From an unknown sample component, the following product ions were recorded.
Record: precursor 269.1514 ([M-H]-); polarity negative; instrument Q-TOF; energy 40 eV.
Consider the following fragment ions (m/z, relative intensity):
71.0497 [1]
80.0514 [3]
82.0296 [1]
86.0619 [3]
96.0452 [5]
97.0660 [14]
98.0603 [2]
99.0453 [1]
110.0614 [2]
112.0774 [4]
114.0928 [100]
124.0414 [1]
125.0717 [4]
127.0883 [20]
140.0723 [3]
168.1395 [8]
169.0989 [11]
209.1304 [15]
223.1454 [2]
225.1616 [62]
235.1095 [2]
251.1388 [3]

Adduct [M-H]- -> M = 269.1514 + 1.0073 = 270.1587 Da
At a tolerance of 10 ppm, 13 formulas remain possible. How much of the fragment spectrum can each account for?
C13H22N2O4 +2.7 ppm, 97%
C8H23ClN6O2 +5.8 ppm, 70%
C7H23N6O3P +6.5 ppm, 94%
C11H19FN6O -6.5 ppm, 69%
Fragment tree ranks C13H22N2O4 first (+2.7 ppm, RDBE 4).
Main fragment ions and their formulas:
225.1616 C12H21N2O2-, loss of carbon dioxide (CO2)
209.1304 C11H17N2O2-, loss of acetic acid (C2H4O2)
169.0989 C8H13N2O2-, loss of C5H8O2
168.1395 C10H18NO-, loss of C3H3NO3
127.0883 C6H11N2O-, loss of C7H10O3
125.0717 C6H9N2O-, loss of C7H12O3
114.0928 C6H12NO-, loss of C7H9NO3
97.0660 C6H9O-, loss of C7H12N2O3
96.0452 C5H6NO-, loss of C8H15NO3
The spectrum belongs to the C13H22N2O4 compound CN1CC(NC(=O)CC(C)(C)CC(=O)O)CCC1=O.
